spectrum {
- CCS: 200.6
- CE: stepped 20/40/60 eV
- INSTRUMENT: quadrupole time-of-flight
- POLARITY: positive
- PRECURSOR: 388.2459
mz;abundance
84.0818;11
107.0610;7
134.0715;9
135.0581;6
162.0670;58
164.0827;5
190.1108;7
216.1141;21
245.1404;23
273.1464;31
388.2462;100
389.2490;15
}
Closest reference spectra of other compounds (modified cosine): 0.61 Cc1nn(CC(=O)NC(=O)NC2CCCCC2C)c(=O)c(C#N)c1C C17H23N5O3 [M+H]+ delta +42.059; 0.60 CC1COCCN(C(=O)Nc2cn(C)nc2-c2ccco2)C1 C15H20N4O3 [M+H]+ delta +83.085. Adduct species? [M+H]+. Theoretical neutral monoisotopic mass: 387.2383. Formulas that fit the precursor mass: C19H29N7O2 (+0.9 ppm), C13H35Cl2N9 (-1.6 ppm), C21H35F2NOS (-5.5 ppm), C16H33N7O2S (-7.8 ppm), C17H36F2NO4P (+9.4 ppm); 39 CHNOPSFCl formulas within 10 ppm. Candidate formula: C19H29N7O2. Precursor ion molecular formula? C19H30N7O2+. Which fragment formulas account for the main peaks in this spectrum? 273.1464 C13H17N6O+, 245.1404 C13H17N4O+, 162.0670 C8H8N3O+. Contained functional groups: amide, tertiary amine, morpholine, pyrrolidine, pyrazole. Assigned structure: Cc1c(C(=O)N2CCCC2CN2CC(C)OC(C)C2)nnn1-c1cnn(C)c1.
